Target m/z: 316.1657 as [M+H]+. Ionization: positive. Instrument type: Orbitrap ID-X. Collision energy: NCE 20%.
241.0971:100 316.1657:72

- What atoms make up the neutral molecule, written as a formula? C17H21N3O3
- Can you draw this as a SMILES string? CCOc1ccc(Nc2ncccc2C(=O)NCC(C)O)cc1
